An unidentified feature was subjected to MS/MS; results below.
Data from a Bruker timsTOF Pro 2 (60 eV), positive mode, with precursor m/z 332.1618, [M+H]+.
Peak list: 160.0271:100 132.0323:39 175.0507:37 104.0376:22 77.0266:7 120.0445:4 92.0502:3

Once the [M+H]+ adduct is accounted for, M = 332.1618 - 1.0073 = 331.1545 Da.
10 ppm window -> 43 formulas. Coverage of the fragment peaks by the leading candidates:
C15H26NO5P -1.0 ppm, 100%
C15H18FN7O -3.5 ppm, 100%
C17H21N3O4 +4.0 ppm, 100%
Parsimony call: C17H21N3O4 (+4.0 ppm, RDBE 9) beats C15H26NO5P, which covers the fragments equally but needs more heteroatom kinds.
Annotated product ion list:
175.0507 C9H7N2O2+, loss of C8H15NO2
160.0271 C8H4N2O2+, loss of C9H18NO2
132.0323 C7H4N2O+, loss of C10H18NO3
104.0376 C6H4N2+, loss of C11H18NO4
77.0266 C5H3N+, loss of C12H19N2O4
Structural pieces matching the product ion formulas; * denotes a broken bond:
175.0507 *C(=O)c1cnn2cccc(OC)c12
160.0271 *Oc1cccn2ncc(C(*)=O)c12
132.0323 *Oc1cccn2ncc(*)c12
Identified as ethyl (3R)-1-{4-methoxypyrazolo[1,5-a]pyridine-3-carbonyl}piperidine-3-carboxylate (C17H21N3O4); SMILES: CCOC(=O)C1CCCN(C(=O)c2cnn3cccc(OC)c23)C1
Stereochemistry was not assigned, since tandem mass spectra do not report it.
